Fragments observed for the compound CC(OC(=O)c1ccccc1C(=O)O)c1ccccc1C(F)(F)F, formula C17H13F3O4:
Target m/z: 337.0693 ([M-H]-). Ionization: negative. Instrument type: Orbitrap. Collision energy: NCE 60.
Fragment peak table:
41.0028,"19";43.0184,"20";119.0496,"7";145.0262,"100";189.0158,"5"
